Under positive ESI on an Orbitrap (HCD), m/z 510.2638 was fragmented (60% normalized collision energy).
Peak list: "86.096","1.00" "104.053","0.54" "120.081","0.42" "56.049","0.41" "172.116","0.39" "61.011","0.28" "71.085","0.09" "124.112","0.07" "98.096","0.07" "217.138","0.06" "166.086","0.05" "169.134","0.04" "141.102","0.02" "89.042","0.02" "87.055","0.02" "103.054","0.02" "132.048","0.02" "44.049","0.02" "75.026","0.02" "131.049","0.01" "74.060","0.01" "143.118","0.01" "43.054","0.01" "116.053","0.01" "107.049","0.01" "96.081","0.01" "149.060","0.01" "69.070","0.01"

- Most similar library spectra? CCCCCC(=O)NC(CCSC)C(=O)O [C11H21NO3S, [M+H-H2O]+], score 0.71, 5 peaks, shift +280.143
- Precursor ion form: [M+H]+
- Neutral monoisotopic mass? 509.2560
- So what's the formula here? C25H39N3O6S
- Calculated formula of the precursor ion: C25H40N3O6S+
- Which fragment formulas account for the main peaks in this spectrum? 172.116 C9H18NS+, 120.081 C8H10N+, 104.053 C4H10NS+, 86.096 C5H12N+, 56.049 C3H6N+
- Chemical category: Amino acids, peptides, and analogues
- Identified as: Boc-Met-Leu-Phe-OH
- Deduced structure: CSCCC(NC(=O)OC(C)(C)C)C(=O)NC(CC(C)C)C(=O)NC(Cc1ccccc1)C(=O)O
